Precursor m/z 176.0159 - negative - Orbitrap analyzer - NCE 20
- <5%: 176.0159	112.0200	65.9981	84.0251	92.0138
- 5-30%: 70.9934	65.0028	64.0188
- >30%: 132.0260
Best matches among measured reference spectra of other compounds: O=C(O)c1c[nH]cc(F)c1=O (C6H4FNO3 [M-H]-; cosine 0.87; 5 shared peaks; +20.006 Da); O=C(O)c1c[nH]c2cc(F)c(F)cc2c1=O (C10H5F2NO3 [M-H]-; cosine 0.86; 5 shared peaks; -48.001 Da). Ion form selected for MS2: [M-H]-. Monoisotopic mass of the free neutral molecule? 177.0237. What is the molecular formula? C6H5F2NO3. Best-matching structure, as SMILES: Cc1noc(C(F)F)c1C(=O)O.
